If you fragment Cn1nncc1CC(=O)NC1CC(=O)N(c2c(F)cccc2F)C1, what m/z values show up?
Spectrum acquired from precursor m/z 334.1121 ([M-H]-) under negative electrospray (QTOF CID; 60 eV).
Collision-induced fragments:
Mass | Abundance [%]
:-: | :-:
94.0415 | 100
96.0561 | 64
81.0328 | 11
128.0308 | 9
150.0363 | 8
122.0353 | 3
CCS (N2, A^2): 180.3
